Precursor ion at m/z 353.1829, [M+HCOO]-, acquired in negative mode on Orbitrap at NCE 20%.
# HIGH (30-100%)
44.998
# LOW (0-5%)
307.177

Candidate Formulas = C15H24N4O3 (-0.5 ppm), C15H32O2S2 (+1.1 ppm), C10H25ClN8O (+2.3 ppm), C9H25N8O2P (+2.9 ppm), C14H28O7 (+3.9 ppm); 7 CHNOPSFCl formulas within 5 ppm
Formula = C15H24N4O3
Fragments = 307.177 C15H23N4O3-
Smiles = O=C(Nc1cnn(CC2CCCO2)c1)NC1CCC(O)CC1
